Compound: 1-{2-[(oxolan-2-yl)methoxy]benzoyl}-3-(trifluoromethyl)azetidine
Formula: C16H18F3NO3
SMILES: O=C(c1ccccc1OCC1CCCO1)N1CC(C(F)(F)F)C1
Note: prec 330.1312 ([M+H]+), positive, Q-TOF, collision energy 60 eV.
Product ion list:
- STRONG [30-100%]: 83.0503 121.0299 95.0501 77.0398 135.0453 91.0553 159.0451 107.0500 131.0503 133.0293
- MEDIUM [5-30%]: 115.0552 123.0445
CCS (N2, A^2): 170.4
